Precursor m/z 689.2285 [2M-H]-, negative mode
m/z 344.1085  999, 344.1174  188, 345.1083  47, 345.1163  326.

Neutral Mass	345.1176
Formula	C19H17F2NO3
Instrument	Bruker timsTOF Pro 2
Collision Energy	20 eV
Ccs	260.2
